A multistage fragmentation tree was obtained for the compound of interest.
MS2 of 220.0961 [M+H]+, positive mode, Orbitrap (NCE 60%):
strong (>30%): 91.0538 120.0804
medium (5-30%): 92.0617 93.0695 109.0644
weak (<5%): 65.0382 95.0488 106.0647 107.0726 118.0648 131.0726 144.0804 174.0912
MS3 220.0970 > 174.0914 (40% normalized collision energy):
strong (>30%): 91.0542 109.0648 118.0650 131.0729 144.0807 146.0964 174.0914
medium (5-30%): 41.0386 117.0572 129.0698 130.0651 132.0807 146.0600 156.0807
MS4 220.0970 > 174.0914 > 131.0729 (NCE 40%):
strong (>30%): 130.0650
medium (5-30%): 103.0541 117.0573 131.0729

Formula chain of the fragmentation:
C12H14NO3+ -(CH2O2)-> C11H12NO+ -(C2H3O)-> C9H9N+
What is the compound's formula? C12H13NO3
SMILES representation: Cc1cccc(N2CC(C(=O)O)CC2=O)c1
